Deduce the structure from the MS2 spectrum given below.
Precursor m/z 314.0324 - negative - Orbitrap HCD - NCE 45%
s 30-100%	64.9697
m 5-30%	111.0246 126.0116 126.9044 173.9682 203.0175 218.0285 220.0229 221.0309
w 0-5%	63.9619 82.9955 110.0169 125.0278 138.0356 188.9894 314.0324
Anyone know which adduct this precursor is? [M-H]-
Neutral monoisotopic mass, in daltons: 315.0399
Identify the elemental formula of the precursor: C13H13FNO3S2-
Interpreted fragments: 173.9682 C5H4NO2S2-; 111.0246 C6H4FO-; 64.9697 HO2S-
Peak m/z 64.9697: HO2S-
Identify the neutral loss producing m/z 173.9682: C8H9FO
Molecular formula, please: C13H14FNO3S2
Determine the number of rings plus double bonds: 7
Moieties: sulfonamide, benzene ring, thiophene, aryl fluoride
Structural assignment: CCOc1ccc(S(=O)(=O)NCc2ccsc2)cc1F
